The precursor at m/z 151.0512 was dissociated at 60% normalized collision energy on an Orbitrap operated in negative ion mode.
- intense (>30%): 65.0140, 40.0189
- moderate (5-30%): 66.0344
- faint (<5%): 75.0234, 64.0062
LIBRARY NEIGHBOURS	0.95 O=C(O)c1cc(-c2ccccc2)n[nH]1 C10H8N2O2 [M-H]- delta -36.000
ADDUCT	[M-H]-
NEUTRAL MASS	152.0586
FORMULA	C7H8N2O2
GROUPS	carboxylic acid, pyrazole
SMILES	O=C(O)c1cc(C2CC2)[nH]n1
